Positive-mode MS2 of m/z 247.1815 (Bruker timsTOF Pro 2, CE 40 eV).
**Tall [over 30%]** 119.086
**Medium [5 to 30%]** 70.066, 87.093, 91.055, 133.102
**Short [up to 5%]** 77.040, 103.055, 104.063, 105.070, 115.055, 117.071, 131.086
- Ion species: [M+H]+
- Monoisotopic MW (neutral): 246.1732
- Elemental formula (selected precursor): C15H23N2O+
- Major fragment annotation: 133.102 C10H13+; 119.086 C9H11+; 91.055 C7H7+; 87.093 C4H11N2+; 70.066 C4H8N+
- Anyone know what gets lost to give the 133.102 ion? C5H10N2O
- Any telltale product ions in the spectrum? 91.055 = benzyl/tropylium, 70.066 = pyrrolinium (proline/pyrrolidine immonium)
- Molecular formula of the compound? C15H22N2O
- Identify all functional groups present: amide, primary amine, benzene ring, pyrrolidine
- Enter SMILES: Cc1ccc(CCC(=O)N2CCC(N)C2)c(C)c1
